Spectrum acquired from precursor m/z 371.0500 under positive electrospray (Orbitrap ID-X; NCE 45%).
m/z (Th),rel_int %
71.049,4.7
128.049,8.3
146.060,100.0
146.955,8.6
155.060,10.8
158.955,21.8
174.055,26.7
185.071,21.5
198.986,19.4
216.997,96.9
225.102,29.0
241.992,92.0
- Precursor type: [M+H]+
- Based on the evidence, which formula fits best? C17H15BrN4O
- What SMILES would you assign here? O=C(c1ccc2ccccc2n1)N1CC(Cn2cc(Br)cn2)C1
